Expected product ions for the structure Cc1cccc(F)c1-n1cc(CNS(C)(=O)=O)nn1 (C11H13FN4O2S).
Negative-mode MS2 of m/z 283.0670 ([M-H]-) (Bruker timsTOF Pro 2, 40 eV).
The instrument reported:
175.0675 → 7
155.0609 → 7
154.0546 → 3
148.0565 → 45
147.0492 → 100
131.0600 → 2
128.0507 → 33
126.0353 → 2
93.9969 → 59
78.9854 → 3
78.9730 → 16
